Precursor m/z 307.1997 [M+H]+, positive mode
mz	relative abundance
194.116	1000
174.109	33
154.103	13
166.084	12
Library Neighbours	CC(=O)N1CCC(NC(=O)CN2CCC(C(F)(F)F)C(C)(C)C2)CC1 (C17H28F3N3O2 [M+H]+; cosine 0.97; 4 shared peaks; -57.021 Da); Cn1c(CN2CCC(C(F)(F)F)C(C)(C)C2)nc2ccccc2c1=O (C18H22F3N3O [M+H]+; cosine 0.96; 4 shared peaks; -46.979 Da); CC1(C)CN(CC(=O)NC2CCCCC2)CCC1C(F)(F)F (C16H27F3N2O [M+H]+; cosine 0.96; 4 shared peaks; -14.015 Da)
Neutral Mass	306.1919
Candidate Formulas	C15H25F3N2O (+1.7 ppm), C12H27ClN6O (-3.5 ppm), C18H24F2N2 (+5.4 ppm); 14 CHNOPSFCl formulas within 10 ppm
Formula	C15H25F3N2O
Precursor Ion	C15H26F3N2O+
Fragments	194.116 C9H15F3N+, 174.109 C9H14F2N+
Groups	amide, tertiary amine, piperidine, trifluoromethyl
Smiles	CC1(C)CN(CC(=O)NC2CCCC2)CCC1C(F)(F)F
Name	N-cyclopentyl-2-[3,3-dimethyl-4-(trifluoromethyl)piperidin-1-yl]acetamide
Instrument	Bruker timsTOF Pro 2
Collision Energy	40 eV
Ccs	173.5
